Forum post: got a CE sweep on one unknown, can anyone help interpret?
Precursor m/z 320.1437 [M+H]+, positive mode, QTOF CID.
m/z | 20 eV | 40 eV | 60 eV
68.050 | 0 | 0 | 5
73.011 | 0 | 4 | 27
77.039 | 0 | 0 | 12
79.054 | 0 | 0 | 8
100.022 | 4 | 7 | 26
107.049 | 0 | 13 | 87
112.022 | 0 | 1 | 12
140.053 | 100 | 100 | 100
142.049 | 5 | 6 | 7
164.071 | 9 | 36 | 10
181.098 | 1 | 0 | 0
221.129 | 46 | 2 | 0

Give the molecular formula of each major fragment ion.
221.129 C12H17N2O2+, 164.071 C9H10NO2+, 140.053 C7H10NS+, 107.049 C7H7O+, 100.022 C4H6NS+, 77.039 C6H5+
Elemental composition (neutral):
C16H21N3O2S
Suggested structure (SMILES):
c1(CNC(C)(C)c2nc(C)cs2)cccc(OCC(N)=O)c1
